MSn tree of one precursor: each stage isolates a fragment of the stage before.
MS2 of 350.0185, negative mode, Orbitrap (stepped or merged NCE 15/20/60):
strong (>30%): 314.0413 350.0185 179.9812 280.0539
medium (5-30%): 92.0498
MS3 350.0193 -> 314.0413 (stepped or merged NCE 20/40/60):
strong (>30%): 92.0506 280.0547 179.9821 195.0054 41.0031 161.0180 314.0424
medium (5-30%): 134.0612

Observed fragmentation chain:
C15H13ClN3OS2- -(ClH)-> C15H12N3OS2-
{"adduct": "[M+Cl]-", "formula": "C15H13N3OS2", "name": "2-[(2,1,3-benzothiadiazol-5-ylmethyl)sulfanyl]-N-phenylacetamide", "smiles": "O=C(CSCc1ccc2nsnc2c1)Nc1ccccc1"}
